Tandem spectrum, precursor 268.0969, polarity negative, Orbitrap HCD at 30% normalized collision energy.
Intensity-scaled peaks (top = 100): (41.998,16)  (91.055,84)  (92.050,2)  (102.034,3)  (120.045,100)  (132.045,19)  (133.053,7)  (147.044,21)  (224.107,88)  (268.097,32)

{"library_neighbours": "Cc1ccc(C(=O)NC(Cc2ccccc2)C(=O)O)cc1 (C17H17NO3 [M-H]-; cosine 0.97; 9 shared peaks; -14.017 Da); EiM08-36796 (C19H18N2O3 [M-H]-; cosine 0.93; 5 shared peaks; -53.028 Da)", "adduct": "[M-H]-", "neutral_mass": "269.1052", "formula": "C16H15NO3", "precursor_ion": "C16H14NO3-", "class": "Organic acids and derivatives > Carboxylic acids and derivatives", "np_class": "Amino acids and Peptides / Small peptides", "name": "N-Benzoyl-l-phenylalanine", "smiles": "O=C(NC(Cc1ccccc1)C(=O)O)c1ccccc1"}
